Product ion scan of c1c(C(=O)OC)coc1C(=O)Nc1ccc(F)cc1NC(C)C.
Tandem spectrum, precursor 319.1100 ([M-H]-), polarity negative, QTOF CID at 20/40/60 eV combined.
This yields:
65.0043 (18)
125.0248 (58) C6H5O3-
131.0252 (4) C7H3N2O-
149.0523 (7) C8H6FN2-
150.0235 (19) C7H3FN2O-
151.0317 (77) C7H4FN2O-
193.0784 (100) C10H10FN2O-
319.1106 (62) C16H16FN2O4-
Collision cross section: 178.7
